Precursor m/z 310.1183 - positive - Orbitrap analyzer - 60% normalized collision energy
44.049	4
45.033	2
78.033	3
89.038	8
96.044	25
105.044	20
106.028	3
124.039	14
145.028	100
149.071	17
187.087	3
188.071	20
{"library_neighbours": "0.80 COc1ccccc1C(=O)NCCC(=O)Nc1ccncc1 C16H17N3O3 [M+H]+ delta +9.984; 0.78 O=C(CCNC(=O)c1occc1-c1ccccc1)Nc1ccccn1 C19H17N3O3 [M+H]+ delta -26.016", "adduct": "[M+H]+", "candidate_formulas": "C15H17F2N3S (-0.3 ppm), C17H15N3O3 (-1.0 ppm), C9H17ClFN7O2 (-2.0 ppm), C12H15F4N3O2 (+3.2 ppm); 21 CHNOPSFCl formulas within 5 ppm", "formula": "C17H15N3O3", "precursor_ion": "C17H16N3O3+", "groups": "amide; benzene ring; pyridine; furan", "name": "N-{2-[(1-benzofuran-2-ylcarbonyl)amino]ethyl}-2-pyridinecarboxamide", "smiles": "O=C(NCCNC(=O)c1cc2ccccc2o1)c1ccccn1"}
